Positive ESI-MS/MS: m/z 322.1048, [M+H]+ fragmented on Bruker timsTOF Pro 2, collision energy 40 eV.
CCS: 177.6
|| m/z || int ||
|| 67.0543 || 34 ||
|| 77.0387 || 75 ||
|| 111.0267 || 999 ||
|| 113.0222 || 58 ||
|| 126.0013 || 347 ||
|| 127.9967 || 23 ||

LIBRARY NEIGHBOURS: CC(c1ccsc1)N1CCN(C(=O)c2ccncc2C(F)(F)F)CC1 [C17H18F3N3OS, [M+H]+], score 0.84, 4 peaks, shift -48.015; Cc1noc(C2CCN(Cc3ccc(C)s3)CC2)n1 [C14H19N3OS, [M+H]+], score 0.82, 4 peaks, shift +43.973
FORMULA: C15H19N3OS2
SMILES: Cc1nscc1C(=O)N1CCN(C(C)c2ccsc2)CC1
